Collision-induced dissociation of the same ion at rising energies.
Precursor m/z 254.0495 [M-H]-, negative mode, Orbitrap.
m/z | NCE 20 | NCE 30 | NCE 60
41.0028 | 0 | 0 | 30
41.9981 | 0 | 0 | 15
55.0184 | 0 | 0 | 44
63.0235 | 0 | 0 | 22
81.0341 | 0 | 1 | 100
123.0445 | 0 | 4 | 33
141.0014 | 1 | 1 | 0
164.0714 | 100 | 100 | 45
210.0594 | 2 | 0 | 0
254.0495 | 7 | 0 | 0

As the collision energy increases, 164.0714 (C9H10NO2-) gives way to 81.0341 (C5H5O-) as the dominant ion.
fragments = 164.0714 C9H10NO2-, 81.0341 C5H5O-, 63.0235 C5H3-, 55.0184 C3H3O-, 41.9981 CNO-, 41.0028 C2HO-
formula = C11H13NO4S
name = 3-(3-Methylfuran-2-carboxamido)tetrahydrothiophene-3-carboxylic acid
smiles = Cc1ccoc1C(=O)NC1(C(=O)O)CCSC1
